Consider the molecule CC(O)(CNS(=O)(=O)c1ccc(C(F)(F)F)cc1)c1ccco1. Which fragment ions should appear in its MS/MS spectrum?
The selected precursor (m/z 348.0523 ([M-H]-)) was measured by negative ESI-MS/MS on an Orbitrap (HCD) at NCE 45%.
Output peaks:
**major [over 30%]** 160.0371,161.0211,208.9879,223.9989,280.0251
**moderate [5 to 30%]** 41.9980,64.9697,98.0064,145.0263,159.0419,196.0569,216.0632
